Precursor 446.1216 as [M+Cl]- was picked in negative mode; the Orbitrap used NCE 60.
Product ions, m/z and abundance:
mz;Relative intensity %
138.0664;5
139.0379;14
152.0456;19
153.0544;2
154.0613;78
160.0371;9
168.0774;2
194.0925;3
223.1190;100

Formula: C18H20F3N5O3
Smiles: COc1cc(N2CCN(C(=O)Nc3cccc(C(F)(F)F)c3)CC2)nc(OC)n1
